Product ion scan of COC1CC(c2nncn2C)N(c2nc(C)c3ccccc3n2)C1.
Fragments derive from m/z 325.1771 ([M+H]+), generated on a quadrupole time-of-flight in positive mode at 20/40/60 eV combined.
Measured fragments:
30-100%: [210.1040, 242.1305]
5-30%: [143.0612, 183.0925, 325.1787]
0-5%: [116.0499]
